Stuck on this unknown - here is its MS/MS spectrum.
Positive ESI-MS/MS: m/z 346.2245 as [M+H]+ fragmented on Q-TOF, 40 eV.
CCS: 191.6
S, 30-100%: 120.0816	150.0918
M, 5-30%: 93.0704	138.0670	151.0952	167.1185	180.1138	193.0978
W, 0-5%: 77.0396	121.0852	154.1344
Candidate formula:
C18H27N5O2
Molecular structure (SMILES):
N(Cc1ncc(C)c(OC)c1C)C(=O)Nc1c(C)nn(C(C)C)c1C
